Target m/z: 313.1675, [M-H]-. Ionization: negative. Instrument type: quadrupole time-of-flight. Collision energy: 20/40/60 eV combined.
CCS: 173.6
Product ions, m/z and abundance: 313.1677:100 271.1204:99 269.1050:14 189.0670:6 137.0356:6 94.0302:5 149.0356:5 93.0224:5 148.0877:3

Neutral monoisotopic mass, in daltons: 314.1743. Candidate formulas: C17H22N4O2 (+1.6 ppm), C12H22F4N4O (+5.7 ppm), C12H28FN2O4P (-7.3 ppm); 28 CHNOPSFCl formulas within 10 ppm. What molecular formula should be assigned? C17H22N4O2. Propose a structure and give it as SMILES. CC(C)Oc1cncc(C(=O)N2CCCC(c3ncc[nH]3)C2)c1. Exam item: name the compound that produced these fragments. 3-[3-(1H-imidazol-2-yl)piperidine-1-carbonyl]-5-(propan-2-yloxy)pyridine.
